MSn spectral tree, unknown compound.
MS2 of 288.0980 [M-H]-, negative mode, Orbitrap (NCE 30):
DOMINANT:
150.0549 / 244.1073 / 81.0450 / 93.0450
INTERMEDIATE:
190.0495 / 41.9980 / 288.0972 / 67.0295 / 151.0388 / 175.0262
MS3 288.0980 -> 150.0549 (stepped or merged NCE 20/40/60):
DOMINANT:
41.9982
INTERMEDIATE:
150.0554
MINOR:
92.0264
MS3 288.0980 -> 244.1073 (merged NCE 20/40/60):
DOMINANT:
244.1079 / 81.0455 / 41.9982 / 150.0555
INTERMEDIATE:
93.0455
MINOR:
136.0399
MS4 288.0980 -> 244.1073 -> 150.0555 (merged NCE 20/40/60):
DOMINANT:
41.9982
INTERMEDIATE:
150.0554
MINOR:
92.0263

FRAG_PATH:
C14H14N3O4- -(C6H6N2O2)-> C8H8NO2-
C14H14N3O4- -(CO2)-> C13H14N3O2- -(C5H6N2)-> C8H8NO2-
Q: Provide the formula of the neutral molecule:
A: C14H15N3O4
Q: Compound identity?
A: 3-(1H-imidazol-4-yl)-2-[(4-methoxyphenyl)formamido]propanoic acid
Q: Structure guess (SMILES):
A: COc1ccc(C(=O)NC(Cc2cnc[nH]2)C(=O)O)cc1
